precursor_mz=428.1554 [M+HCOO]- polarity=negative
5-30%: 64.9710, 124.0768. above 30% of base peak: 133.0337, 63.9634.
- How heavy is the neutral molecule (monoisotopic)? 383.1567
- Formula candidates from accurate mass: C19H26FNO4S (+1.4 ppm), C9H24F3N7O4S (+2.5 ppm), C10H25F4N7S2 (+6.0 ppm), C19H23F2NO5 (+7.2 ppm), C12H27ClN7O3P (-7.7 ppm); 83 CHNOPSFCl formulas within 10 ppm
- State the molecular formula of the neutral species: C19H26FNO4S
- Assign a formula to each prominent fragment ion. 133.0337 C5H9O2S-, 124.0768 C7H10NO-, 64.9710 HO2S-, 63.9634 O2S-
- Translate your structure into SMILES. C1CC(NC(=O)CCS(=O)(=O)C2CCCC2)(c2cccc(F)c2)CCO1
- Which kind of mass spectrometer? Bruker timsTOF Pro 2
- Energy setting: 60 eV
- CCS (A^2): 197.1
